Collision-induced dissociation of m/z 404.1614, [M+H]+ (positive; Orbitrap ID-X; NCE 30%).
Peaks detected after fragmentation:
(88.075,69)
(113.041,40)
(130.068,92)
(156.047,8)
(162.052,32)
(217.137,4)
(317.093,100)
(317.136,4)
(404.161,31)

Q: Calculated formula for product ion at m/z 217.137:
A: C10H21N2OS+
Q: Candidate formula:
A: C18H24F3N3O2S
Q: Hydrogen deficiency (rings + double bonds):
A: 7
Q: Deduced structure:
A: O=C(NCC1(N2CCOCC2)CCSCC1)Nc1ccccc1C(F)(F)F
